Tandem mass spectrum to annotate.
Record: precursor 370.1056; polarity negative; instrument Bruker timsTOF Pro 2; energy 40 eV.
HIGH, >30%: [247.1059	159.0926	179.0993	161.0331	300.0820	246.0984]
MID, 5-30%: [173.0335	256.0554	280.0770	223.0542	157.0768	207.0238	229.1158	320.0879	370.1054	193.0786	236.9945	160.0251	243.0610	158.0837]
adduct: [M-H]-
formula: C13H20F3N3O4S
groups: alcohol; aniline nitrogen; sulfonamide; pyridine; trifluoromethyl
smiles: CC(C)(CO)CNc1ncc(S(=O)(=O)NCCO)cc1C(F)(F)F
